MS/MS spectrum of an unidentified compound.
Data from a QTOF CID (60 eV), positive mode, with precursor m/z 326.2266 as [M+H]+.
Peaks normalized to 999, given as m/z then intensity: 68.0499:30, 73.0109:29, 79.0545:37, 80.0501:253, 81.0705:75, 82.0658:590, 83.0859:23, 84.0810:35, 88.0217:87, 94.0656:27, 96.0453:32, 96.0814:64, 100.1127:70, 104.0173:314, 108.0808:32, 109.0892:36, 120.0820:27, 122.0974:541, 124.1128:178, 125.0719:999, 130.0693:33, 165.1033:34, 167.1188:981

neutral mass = 325.2188
fragments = 167.1188 C9H15N2O+; 125.0719 C6H9N2O+; 82.0658 C5H8N+
formula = C17H31N3OS
smiles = CCC1(CC)CN(C(=O)NCC2CCN(C3CC3)C2)CCS1
